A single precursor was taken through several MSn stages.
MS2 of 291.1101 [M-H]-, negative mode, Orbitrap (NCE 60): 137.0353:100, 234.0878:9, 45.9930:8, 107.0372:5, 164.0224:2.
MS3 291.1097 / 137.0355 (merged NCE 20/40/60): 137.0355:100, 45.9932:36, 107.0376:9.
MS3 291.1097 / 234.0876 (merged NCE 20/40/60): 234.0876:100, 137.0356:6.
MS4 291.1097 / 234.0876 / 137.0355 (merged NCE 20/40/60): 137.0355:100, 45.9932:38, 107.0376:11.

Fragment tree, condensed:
C13H15N4O4-, minus C7H10N2O2 gives C6H5N2O2-
C13H15N4O4-, minus C2H3NO gives C11H12N3O3-, minus C5H7NO gives C6H5N2O2-
- What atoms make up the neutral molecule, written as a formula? C13H16N4O4
- Structure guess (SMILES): NCC(=O)N1CCCC1C(=O)Nc1ccc([N+](=O)[O-])cc1
